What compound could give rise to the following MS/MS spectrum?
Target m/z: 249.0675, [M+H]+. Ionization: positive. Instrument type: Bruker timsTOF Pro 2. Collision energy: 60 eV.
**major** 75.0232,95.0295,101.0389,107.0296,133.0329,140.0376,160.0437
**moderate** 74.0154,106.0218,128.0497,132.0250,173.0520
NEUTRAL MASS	248.0597
FRAGMENTS	160.0437 C9H5FN2+; 95.0295 C6H4F+; 75.0232 C6H3+
FORMULA	C12H9FN2O3
RDBE	9
SMILES	Cc1cc(=O)c(C(=O)O)nn1-c1ccccc1F
